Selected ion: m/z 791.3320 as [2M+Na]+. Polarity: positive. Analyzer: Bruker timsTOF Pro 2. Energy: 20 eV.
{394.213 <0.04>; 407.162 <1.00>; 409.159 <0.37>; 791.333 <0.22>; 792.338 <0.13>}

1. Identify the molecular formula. C21H25ClN4O
